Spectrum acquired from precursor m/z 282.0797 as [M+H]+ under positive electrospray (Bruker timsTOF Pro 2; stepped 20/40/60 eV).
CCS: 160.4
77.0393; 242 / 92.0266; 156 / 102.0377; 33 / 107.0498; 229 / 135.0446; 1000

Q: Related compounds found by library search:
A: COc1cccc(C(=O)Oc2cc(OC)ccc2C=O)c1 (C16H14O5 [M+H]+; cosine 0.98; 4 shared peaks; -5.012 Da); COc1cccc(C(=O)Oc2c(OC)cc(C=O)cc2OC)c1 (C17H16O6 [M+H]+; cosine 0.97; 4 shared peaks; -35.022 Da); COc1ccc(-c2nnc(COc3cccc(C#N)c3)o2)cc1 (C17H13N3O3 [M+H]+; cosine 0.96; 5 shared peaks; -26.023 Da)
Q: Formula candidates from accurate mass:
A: C13H15NO4S (+0.9 ppm), C14H11N5S (-3.9 ppm), C8H15F4NO3S (+5.5 ppm); 31 CHNOPSFCl formulas within 10 ppm
Q: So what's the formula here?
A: C13H15NO4S
Q: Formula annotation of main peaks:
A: 135.0446 C8H7O2+, 107.0498 C7H7O+, 102.0377 C4H8NS+, 92.0266 C6H4O+, 77.0393 C6H5+
Q: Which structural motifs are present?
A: carboxylic acid; amide; methoxy; thioether; benzene ring
Q: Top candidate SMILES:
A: COc1cccc(C(=O)NC2(C(=O)O)CCSC2)c1
Q: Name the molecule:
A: 3-(3-methoxybenzamido)thiolane-3-carboxylic acid
